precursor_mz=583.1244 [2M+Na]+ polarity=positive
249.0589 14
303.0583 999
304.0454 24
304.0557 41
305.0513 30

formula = C13H13FN2O2S
precursor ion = C26H26F2N4NaO4S2+
rdbe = 8
instrument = Bruker timsTOF Pro 2
collision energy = 40 eV
ccs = 233.1
